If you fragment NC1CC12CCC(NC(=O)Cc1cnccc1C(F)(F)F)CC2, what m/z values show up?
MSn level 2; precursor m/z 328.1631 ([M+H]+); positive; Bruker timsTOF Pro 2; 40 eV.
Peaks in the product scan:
big peaks [above 30% of base peak]: 124.113
mid-size peaks [5-30%]: 79.056 91.055 96.081 107.087 137.052 160.038 185.053
small peaks [below 5%]: 81.071 105.071 117.046 188.032
Ion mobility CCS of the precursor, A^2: 206.4
